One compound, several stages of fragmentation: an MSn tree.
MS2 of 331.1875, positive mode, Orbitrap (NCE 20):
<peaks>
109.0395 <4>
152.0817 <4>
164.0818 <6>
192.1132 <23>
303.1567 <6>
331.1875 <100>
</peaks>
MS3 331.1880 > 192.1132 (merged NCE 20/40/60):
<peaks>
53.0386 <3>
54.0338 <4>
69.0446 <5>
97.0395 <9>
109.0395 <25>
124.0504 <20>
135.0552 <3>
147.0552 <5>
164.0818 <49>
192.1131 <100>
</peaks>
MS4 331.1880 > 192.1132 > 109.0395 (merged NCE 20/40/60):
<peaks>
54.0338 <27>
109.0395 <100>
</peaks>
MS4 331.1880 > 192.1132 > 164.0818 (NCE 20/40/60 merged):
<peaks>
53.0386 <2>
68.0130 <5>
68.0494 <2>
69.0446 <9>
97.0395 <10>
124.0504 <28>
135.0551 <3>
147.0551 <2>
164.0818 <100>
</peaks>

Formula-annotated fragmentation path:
C16H23N6O2+ -(C6H9N3O)-> C10H14N3O+ -(C5H9N)-> C5H5N2O+
C16H23N6O2+ -(C6H9N3O)-> C10H14N3O+ -(C2H4)-> C8H10N3O+
1. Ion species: [M+H]+
2. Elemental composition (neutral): C16H22N6O2
3. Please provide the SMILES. C1CC(N(C)C(=O)c2ccnn2C)CN1c1nccnc1OCC
4. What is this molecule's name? N~5~-[1-(3-ETHOXY-2-PYRAZINYL)TETRAHYDRO-1H-PYRROL-3-YL]-N~5~,1-DIMETHYL-1H-PYRAZOLE-5-CARBOXAMIDE
